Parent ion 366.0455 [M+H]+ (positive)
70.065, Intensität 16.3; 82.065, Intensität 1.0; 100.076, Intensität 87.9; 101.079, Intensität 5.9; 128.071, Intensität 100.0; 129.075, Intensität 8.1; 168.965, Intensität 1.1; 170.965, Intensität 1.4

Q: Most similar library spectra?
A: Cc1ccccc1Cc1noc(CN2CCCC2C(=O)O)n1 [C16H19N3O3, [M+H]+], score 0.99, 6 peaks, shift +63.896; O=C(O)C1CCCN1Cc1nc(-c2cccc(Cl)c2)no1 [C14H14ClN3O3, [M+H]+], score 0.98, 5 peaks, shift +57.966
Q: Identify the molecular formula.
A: C15H16BrN3O3
Q: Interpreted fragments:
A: 128.071 C6H10NO2+; 100.076 C5H10NO+; 70.065 C4H8N+
Q: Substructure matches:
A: carboxylic acid, tertiary amine, benzene ring, pyrrolidine, aryl bromide
Q: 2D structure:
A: O=C(O)C1CCCN1Cc1nc(Cc2cccc(Br)c2)no1
Q: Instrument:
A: Bruker timsTOF Pro 2
Q: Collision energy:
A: 40 eV
Q: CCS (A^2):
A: 171.0
